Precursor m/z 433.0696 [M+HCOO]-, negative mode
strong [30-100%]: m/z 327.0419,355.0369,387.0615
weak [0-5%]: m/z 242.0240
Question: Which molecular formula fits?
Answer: C16H15F3N2O4S
Question: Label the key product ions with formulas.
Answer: 387.0615 C16H14F3N2O4S-, 355.0369 C15H10F3N2O3S-, 327.0419 C14H10F3N2O2S-
Question: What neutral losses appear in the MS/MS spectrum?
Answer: CH2O2 (formic acid from the adduct) to 387.0615
Question: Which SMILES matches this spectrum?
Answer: COC(=O)C(O)CNC(=O)Cc1csc(-c2cccc(C(F)(F)F)c2)n1
Question: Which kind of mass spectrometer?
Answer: Bruker timsTOF Pro 2
Question: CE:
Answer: 20 eV
Question: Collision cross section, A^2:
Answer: 200.0
